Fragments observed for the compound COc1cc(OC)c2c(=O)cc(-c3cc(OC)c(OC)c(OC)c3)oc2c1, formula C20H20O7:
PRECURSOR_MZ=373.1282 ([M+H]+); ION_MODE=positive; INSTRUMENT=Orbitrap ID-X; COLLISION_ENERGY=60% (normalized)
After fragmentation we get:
269.0804 | 30; 283.0963 | 100; 284.1041 | 32; 312.0989 | 44; 328.0569 | 28; 339.0858 | 30; 343.0806 | 53; 357.0960 | 31
